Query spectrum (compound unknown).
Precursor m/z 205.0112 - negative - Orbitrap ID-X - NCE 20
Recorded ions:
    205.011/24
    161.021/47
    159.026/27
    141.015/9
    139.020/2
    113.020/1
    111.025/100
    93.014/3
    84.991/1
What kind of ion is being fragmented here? [M-H]-. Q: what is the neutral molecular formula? C8H5F3O3. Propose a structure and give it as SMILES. O=C(O)c1ccc(OC(F)F)c(F)c1. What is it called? 4-(difluoromethoxy)-3-fluorobenzoic acid.
